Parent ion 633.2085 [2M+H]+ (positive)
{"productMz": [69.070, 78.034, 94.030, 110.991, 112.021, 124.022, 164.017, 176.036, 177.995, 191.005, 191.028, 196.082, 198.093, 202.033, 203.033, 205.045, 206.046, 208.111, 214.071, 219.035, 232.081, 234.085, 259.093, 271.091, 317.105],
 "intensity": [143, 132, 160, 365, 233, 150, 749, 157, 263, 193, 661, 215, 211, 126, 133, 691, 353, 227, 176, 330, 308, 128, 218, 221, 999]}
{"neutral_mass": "316.0994", "formula": "C15H16N4O2S", "groups": "furan; thiazole", "smiles": "CCC1(Cn2cc(-c3csc(-c4ccoc4)n3)nn2)COC1", "instrument": "Bruker timsTOF Pro 2", "collision_energy": "60 eV", "ccs": "236.6"}
